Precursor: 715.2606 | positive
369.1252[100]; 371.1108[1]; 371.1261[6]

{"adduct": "[2M+Na]+", "formula": "C18H22N2O3S", "instrument": "Bruker timsTOF Pro 2", "collision_energy": "40 eV", "ccs": "251.6"}
